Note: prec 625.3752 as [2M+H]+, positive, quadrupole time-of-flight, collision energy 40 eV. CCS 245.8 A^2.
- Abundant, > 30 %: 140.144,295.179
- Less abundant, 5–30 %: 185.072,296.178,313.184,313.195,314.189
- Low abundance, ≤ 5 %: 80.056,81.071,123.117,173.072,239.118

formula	C19H24N2O2
precursor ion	C38H49N4O4+
smiles	CC(C)CC1(CO)CCCN1C(=O)c1nccc2ccccc12
